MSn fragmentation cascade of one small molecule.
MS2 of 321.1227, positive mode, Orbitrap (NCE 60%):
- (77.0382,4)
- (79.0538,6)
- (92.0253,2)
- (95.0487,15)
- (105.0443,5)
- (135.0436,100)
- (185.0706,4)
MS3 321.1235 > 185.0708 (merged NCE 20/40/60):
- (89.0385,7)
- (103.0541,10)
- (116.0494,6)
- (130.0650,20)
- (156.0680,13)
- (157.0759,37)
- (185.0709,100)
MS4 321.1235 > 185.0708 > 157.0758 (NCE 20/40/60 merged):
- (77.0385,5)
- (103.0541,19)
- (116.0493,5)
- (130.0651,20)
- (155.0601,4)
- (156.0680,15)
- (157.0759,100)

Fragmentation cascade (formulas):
C19H17N2O3+ -(C8H8O2)-> C11H9N2O+ -(CO)-> C10H9N2+
adduct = [M+H]+
formula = C19H16N2O3
smiles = COc1ccccc1C(=O)N1CCn2c1cc1ccccc1c2=O
